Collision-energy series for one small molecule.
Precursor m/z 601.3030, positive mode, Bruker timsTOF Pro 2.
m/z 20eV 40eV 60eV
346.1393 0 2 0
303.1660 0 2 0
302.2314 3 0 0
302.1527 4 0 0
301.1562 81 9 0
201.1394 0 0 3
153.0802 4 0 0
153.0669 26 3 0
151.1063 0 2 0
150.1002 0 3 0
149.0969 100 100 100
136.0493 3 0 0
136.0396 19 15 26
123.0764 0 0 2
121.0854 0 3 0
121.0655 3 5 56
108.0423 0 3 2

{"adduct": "[2M+H]+", "fragments": "301.1562 C17H21N2O3+; 153.0669 C7H9N2O2+; 149.0969 C10H13O+; 136.0396 C7H6NO2+; 121.0655 C8H9O+", "formula": "C17H20N2O3", "smiles": "CCC(NC(=O)Cn1ccccc1=O)c1ccc(OC)cc1"}
